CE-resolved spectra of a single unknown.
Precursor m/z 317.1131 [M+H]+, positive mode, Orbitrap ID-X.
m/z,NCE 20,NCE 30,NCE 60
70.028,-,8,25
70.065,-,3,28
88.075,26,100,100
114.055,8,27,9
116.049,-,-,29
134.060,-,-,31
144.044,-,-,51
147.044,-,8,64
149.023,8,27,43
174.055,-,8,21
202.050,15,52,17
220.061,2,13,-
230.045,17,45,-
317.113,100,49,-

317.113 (C16H17N2O5+) rules the low-energy spectrum, and 88.075 (C4H10NO+) rules the high-energy one.
Fragments	230.045 C12H8NO4+, 202.050 C11H8NO3+, 174.055 C10H8NO2+, 144.044 C9H6NO+, 116.049 C8H6N+, 114.055 C5H8NO2+, 88.075 C4H10NO+, 70.065 C4H8N+
Formula	C16H16N2O5
Smiles	O=C(Cc1cc(-c2ccc3c(c2)OCO3)on1)N1CCOCC1
